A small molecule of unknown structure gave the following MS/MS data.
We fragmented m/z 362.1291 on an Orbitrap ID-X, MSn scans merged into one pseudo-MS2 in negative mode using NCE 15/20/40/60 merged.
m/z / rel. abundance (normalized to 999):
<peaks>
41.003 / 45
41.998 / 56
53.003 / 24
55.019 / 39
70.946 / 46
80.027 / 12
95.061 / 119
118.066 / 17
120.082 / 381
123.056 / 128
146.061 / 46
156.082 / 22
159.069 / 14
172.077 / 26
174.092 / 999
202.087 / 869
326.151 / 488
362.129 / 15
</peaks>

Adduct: [M+Cl]-
Precursor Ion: C18H21ClN3O3-
Formula: C18H21N3O3
Rdbe: 10
Smiles: c1cc(C)c(C)cc1NC(=O)CCC(=O)NN=C(C)c1ccco1
